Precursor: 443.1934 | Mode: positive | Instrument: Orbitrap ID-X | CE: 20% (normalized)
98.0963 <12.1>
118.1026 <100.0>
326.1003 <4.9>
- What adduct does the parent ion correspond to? [M+H]+
- Formula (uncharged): C25H25F3N2O2
- Compound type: Harmala alkaloids
- Present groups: carboxylic acid; tertiary amine; benzene ring; indole; aryl fluoride
- Annotation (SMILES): CC1Cc2c([nH]c3ccccc23)C(c2c(F)cc(C=CC(=O)O)cc2F)N1CC(C)(C)F
